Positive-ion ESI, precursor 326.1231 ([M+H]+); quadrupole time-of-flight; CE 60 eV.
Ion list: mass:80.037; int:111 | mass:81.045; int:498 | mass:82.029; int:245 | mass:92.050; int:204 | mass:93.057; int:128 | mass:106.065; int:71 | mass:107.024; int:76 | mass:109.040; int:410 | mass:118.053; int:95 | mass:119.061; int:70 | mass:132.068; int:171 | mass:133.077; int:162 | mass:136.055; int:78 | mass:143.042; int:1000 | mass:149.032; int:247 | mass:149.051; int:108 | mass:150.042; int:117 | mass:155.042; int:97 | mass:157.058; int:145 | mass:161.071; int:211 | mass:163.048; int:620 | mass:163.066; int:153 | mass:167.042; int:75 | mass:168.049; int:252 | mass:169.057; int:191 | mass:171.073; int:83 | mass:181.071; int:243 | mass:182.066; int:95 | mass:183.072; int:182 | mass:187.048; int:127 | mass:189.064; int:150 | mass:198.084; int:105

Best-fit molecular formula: C14H14F3N5O
Putative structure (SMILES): O=C(c1ccnnc1)N1CCCC(c2ncc(C(F)(F)F)[nH]2)C1
Identify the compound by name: 4-{3-[5-(trifluoromethyl)-1H-imidazol-2-yl]piperidine-1-carbonyl}pyridazine
